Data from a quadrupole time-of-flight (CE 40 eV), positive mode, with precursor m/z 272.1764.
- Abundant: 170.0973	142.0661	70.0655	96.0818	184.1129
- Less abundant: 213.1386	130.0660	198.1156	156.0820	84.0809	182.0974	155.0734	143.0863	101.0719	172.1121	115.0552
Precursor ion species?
[M+H]+
Candidate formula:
C16H21N3O
What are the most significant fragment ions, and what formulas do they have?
170.0973 C12H12N+, 142.0661 C10H8N+, 70.0655 C4H8N+
Fingerprint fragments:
130.0660 = indolylmethyl (quinolinium); 84.0809 = tetrahydropyridinium (piperidine type)
Structure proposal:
CNC(=O)CN1CCC(c2c[nH]c3ccccc23)CC1
